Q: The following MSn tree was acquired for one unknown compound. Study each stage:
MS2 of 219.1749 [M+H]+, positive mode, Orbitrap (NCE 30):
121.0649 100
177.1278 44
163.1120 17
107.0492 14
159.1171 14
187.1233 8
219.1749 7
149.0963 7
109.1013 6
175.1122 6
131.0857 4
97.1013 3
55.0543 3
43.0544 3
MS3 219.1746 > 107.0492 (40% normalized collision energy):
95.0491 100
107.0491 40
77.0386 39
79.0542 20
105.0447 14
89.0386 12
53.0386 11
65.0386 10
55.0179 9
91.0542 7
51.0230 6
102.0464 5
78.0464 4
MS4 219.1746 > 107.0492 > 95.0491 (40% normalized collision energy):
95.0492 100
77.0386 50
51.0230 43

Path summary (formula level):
C15H23O+ -(C8H16)-> C7H7O+ -(C)-> C6H7O+
Formula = C15H22O
Np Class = Terpenoids / Sesquiterpenoids / Aristolane sesquiterpenoids
Smiles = CC1CCCC2=CC(=O)C3C(C3(C)C)C21C
Name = Aristolone
Reported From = Laurencia similis, Cyperus rotundus and others
